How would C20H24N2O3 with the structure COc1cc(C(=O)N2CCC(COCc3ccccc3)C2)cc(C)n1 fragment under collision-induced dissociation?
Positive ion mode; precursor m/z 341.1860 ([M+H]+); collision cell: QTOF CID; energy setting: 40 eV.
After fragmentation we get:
91.055 (42), 105.071 (29), 124.076 (20), 127.055 (14), 136.040 (16), 179.082 (26), 205.098 (12), 341.187 (100)
Ion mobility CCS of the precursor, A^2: 180.0
